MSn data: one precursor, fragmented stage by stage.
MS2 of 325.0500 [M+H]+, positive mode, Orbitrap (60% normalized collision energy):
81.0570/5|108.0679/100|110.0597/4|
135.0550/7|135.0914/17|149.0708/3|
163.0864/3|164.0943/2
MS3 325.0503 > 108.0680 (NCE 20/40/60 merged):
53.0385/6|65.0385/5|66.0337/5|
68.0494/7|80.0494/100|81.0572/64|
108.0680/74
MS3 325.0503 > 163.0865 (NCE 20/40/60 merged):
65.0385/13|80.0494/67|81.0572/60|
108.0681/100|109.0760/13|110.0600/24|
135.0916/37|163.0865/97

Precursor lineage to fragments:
C15H15Cl2N2O2+ -(C9H7Cl2O2)-> C6H8N2+
C15H15Cl2N2O2+ -(C6H4Cl2O)-> C9H11N2O+
FORMULA	C15H14Cl2N2O2
SMILES	Cc1ccnc(NC(=O)C(C)Oc2ccc(Cl)cc2Cl)c1
